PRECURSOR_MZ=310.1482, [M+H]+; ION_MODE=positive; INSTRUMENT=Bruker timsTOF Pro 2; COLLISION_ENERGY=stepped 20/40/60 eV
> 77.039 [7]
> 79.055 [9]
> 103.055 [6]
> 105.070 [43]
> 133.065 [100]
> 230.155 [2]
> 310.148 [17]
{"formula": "C16H23NO3S", "smiles": "Cc1cccc(C(=O)N2CCCC(CS(C)(=O)=O)C2)c1C"}
